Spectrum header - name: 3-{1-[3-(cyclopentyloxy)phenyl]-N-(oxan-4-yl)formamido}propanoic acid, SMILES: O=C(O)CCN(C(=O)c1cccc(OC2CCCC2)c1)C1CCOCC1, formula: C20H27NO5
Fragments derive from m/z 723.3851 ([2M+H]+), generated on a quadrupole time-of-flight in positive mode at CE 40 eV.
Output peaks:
abundant (above 30% of base peak):
189.091 [C12H13O2+]; 362.197 [C20H28NO5+]
less abundant (5-30%):
114.091 [C6H12NO+]; 156.103 [C8H14NO2+]; 278.139 [C15H20NO4+]; 344.186 [C20H26NO4+]
